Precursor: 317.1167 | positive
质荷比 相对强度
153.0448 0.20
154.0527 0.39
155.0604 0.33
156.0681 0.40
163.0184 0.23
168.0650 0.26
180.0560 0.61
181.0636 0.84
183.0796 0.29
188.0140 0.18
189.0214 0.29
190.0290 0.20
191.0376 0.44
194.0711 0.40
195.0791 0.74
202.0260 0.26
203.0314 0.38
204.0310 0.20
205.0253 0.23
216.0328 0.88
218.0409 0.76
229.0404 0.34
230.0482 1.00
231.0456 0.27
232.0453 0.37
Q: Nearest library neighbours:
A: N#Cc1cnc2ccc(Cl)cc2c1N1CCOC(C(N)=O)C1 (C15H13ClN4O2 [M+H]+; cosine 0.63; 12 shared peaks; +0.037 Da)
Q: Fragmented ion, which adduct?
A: [M+H]+
Q: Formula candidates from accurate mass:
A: C8H19Cl2FN8 (+0.1 ppm), C13H20N2O5S (+0.4 ppm), C19H18F2S (-1.0 ppm), C16H17ClN4O (+1.1 ppm), C16H19F3OS (-4.6 ppm); 63 CHNOPSFCl formulas within 10 ppm
Q: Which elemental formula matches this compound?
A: C16H17ClN4O
Q: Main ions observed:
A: 230.0482 C12H9ClN3+; 216.0328 C11H7ClN3+; 180.0560 C11H6N3+
Q: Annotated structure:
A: CC(C)NC(=O)CN(C)c1c(C#N)cnc2ccc(Cl)cc12
Q: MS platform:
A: Bruker timsTOF Pro 2
Q: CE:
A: 60 eV
Q: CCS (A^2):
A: 176.2
